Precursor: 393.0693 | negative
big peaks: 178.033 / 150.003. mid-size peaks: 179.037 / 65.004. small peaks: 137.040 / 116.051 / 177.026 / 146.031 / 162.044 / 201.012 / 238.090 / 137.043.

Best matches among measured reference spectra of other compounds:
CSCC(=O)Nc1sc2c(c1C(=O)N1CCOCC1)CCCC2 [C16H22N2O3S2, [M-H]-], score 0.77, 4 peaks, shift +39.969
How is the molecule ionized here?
[M-H]-
Which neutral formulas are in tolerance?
C18H19ClN2O4S (+3.0 ppm), C11H11ClF4N10 (-6.9 ppm), C20H20Cl2O4 (+6.9 ppm), C16H18ClF3N2O2S (+9.2 ppm); 208 CHNOPSFCl formulas within 10 ppm
Empirical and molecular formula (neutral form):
C18H19ClN2O4S
Give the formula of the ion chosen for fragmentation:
C18H18ClN2O4S-
Which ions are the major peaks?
178.033 C9H8NOS-; 65.004 C4HO-
RDBE:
10
Canonical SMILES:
O=C(Nc1sc2c(c1C(=O)N1CCOCC1)CCCC2)c1ccc(Cl)o1
Instrument:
Bruker timsTOF Pro 2
Energy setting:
60 eV
Collision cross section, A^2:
191.9
